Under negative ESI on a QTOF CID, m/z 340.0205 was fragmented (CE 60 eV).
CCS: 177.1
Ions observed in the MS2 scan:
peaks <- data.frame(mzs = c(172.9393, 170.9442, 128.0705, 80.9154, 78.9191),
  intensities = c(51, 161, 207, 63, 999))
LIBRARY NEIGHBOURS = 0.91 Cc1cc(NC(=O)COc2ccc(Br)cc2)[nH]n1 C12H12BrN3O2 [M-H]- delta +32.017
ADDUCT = [M-H]-
NEUTRAL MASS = 341.0263
FORMULA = C14H16BrNO4
PRECURSOR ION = C14H15BrNO4-
GROUPS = carboxylic acid; amide; benzene ring; piperidine; aryl bromide
SMILES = O=C(O)C1CCN(C(=O)COc2ccc(Br)cc2)CC1
NAME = 1-[2-(4-bromophenoxy)acetyl]piperidine-4-carboxylic acid
